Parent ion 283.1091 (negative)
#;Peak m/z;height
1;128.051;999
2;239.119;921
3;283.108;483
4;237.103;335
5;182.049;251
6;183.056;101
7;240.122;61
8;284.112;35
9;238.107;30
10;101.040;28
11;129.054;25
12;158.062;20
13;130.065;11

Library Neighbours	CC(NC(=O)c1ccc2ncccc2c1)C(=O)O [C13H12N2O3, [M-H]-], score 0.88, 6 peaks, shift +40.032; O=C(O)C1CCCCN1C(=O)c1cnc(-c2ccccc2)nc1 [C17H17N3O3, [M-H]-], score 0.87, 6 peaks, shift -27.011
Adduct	[M-H]-
Neutral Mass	284.1161
Candidate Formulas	C16H16N2O3 (+1.0 ppm), C11H19F3N2OS (-2.3 ppm), C8H20N4O5S (+3.3 ppm), C9H21FN4OS2 (+8.1 ppm); 32 CHNOPSFCl formulas within 10 ppm
Formula	C16H16N2O3
Fragments	239.119 C15H15N2O-, 237.103 C15H13N2O-, 182.049 C11H6N2O-, 128.051 C9H6N-
Smiles	c1(C(=O)NC(CC2CC2)C(=O)O)cccc2cnccc12
Instrument	Bruker timsTOF Pro 2
Collision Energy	20/40/60 eV combined
Ccs	172.5
